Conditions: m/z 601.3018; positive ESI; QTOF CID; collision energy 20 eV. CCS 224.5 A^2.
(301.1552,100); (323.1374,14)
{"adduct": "[2M+H]+", "formula": "C17H20N2O3", "fragments": "301.1552 C17H21N2O3+"}
